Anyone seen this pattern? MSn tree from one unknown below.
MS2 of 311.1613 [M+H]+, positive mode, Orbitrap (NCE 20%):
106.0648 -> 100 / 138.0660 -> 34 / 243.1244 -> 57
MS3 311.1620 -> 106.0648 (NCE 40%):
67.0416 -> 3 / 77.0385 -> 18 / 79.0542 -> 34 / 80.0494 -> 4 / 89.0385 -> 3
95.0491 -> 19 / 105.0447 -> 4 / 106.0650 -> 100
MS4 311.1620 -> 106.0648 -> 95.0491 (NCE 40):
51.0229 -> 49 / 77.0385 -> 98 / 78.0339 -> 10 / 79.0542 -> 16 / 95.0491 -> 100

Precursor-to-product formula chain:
C16H19N6O+ -(C9H11N5O)-> C7H8N+
Formula	C16H18N6O
Smiles	c1c(NC(=O)Nc2ccc(Cn3ccnc3)cc2)nn(C)c1C
